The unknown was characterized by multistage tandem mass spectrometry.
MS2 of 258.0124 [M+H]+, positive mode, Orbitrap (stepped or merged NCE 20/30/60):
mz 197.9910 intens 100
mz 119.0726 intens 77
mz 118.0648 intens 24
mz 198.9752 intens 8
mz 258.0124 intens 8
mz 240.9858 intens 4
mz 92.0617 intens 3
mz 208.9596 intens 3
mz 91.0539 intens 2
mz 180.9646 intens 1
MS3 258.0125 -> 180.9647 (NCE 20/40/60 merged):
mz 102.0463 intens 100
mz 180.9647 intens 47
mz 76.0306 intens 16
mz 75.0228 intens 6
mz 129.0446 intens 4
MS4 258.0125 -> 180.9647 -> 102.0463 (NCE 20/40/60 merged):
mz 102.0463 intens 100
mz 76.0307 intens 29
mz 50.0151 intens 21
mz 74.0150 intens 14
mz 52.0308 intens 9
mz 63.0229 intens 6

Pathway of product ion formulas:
C10H13BrNO2+ -(C2H7NO2)-> C8H6Br+ -(Br)-> C8H6+
- Empirical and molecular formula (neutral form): C10H12BrNO2
- Structural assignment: COC(=O)C(N)Cc1ccc(Br)cc1
